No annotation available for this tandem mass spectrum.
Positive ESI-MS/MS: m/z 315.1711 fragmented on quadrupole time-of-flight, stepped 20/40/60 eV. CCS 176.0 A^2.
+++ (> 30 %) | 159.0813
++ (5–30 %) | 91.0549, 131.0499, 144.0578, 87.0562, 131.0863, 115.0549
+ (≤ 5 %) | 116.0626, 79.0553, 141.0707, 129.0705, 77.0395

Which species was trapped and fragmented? [M+H]+. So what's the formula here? C18H22N2O3. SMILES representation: N(C(=O)NC1C=CC(CO)C1)C(C)c1oc2ccccc2c1C.
